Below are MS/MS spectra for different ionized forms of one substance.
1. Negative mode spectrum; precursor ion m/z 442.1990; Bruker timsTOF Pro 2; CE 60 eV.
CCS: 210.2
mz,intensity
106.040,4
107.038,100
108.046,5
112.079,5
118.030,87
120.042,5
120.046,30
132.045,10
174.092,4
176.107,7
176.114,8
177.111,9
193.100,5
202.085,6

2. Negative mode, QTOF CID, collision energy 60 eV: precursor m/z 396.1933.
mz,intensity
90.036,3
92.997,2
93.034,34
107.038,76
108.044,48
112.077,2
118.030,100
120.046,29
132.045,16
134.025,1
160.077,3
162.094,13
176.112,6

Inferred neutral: 397.2008 from 442.1990 as [M+HCOO]-; 397.2006 from 396.1933 as [M-H]-
formula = C22H27N3O4
fragments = from the [M-H]- precursor, 132.045 C8H6NO-, 120.046 C7H6NO-, 118.030 C7H4NO-, 107.038 C6H5NO-, 93.034 C6H5O-
smiles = CCC1CN(CC(=O)NC2CCN(C(=O)c3ccco3)CC2)c2ccccc2O1
